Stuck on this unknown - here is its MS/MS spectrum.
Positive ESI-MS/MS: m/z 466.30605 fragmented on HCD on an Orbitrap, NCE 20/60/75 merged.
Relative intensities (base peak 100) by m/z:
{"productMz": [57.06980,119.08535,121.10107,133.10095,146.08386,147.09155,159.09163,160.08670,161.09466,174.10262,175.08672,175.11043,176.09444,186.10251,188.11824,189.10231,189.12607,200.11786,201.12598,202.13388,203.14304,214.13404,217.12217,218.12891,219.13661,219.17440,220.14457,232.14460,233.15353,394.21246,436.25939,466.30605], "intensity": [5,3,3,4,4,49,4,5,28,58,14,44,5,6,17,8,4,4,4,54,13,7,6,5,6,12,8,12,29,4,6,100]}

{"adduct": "[M+H]+", "neutral_mass": "465.2991", "precursor_ion": "C28H40N3O3+", "fragments": "233.15353 C15H21O2+; 202.13388 C12H16N3+; 175.11043 C10H13N3+; 174.10262 C10H12N3+; 147.09155 C9H11N2+", "formula": "C28H39N3O3", "rdbe": "11", "class": "Organooxygen compounds / Carbonyl compounds", "groups": "ketone; phenol; alcohol; aniline nitrogen; benzene ring; imidazole", "smiles": "Cc1cc2nc(NCCCO)n(CC(=O)c3cc(C(C)(C)C)c(O)c(C(C)(C)C)c3)c2cc1C"}
